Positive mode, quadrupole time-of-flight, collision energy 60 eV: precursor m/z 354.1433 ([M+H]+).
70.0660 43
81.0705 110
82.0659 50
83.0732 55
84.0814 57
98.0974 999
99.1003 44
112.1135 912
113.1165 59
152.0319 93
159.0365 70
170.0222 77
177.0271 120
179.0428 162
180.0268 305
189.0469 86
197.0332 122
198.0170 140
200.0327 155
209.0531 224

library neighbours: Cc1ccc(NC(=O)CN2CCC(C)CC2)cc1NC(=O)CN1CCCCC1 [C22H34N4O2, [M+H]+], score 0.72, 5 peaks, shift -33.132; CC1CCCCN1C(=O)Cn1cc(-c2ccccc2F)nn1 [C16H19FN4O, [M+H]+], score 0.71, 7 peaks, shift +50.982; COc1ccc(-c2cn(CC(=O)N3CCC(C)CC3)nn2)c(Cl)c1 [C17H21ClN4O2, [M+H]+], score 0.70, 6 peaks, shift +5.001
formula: C17H18F3N3O2
fragments: 198.0170 C9H3F3NO+; 197.0332 C9H4F3N2+; 112.1135 C7H14N+; 98.0974 C6H12N+; 84.0814 C5H10N+; 83.0732 C5H9N+; 82.0659 C5H8N+; 81.0705 C6H9+
name: 3-[2-(3-methylpiperidin-1-yl)-2-oxoethyl]-8-(trifluoromethyl)-3,4-dihydroquinazolin-4-one
smiles: CC1CCCN(C(=O)Cn2cnc3c(C(F)(F)F)cccc3c2=O)C1
